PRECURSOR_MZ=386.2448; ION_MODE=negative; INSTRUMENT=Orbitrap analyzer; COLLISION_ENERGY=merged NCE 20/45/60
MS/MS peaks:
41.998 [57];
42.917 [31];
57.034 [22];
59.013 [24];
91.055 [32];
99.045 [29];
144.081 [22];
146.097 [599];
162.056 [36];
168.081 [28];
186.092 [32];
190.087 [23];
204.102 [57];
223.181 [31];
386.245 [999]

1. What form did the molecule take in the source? [M-H]-
2. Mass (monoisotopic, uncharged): 387.2522
3. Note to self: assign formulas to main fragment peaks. 204.102 C12H14NO2-, 146.097 C10H12N-, 41.998 CNO-
4. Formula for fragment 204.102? C12H14NO2-
5. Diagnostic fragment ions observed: 41.998 = cyanate
6. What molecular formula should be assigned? C22H33N3O3
7. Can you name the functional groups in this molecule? amide, lactam, secondary amine, benzene ring, piperidine, morpholine
8. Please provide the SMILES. C(=O)(NC1CC(C)(C)NC(C)(C)C1)C1C(C)OCC(=O)N1Cc1ccccc1
